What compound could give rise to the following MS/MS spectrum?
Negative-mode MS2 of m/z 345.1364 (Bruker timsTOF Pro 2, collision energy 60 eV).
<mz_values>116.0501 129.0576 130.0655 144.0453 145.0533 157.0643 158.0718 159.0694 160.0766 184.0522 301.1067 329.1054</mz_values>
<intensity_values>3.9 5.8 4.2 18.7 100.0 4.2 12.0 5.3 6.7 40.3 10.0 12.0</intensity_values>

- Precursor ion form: [M-H]-
- What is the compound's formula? C20H18N4O2
- Give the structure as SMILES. c1cc(C(=O)Nc2ccc(-c3cc[nH]n3)cc2)cc2c1NC(=O)C2(C)C
- What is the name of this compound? 3,3-dimethyl-2-oxo-N-[4-(1H-pyrazol-3-yl)phenyl]-2,3-dihydro-1H-indole-5-carboxamide
